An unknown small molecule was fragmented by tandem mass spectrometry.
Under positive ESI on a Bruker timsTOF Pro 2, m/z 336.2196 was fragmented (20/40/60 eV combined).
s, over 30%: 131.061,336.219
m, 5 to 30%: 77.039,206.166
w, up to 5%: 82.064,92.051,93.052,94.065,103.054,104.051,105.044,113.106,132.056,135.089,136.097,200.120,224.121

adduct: [M+H]+
formula: C20H25N5
smiles: c12[nH]ncc1cccc2CN1CCC(CN(C)Cc2cccnc2)C1
